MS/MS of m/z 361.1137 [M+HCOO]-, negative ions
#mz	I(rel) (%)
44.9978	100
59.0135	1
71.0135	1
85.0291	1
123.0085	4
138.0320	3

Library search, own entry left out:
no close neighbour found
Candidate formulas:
C14H20O8 (-1.0 ppm), C11H12N10O2 (+3.3 ppm), C18H18ClFN2 (+3.9 ppm), C13H24ClF2O2P (-4.9 ppm); 27 CHNOPSFCl formulas within 5 ppm
Molecular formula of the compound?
C14H20O8
Which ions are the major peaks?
138.0320 C7H6O3-; 123.0085 C6H3O3-; 44.9978 CHO2-
Can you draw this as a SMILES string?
COc1ccc(OC2OC(CO)C(O)C(O)C2O)cc1OC
Library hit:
3,4-Dimethoxyphenyl beta-D-glucoside
Most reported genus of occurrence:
Picea
Instrument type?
Orbitrap ID-X
Which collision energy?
NCE 60
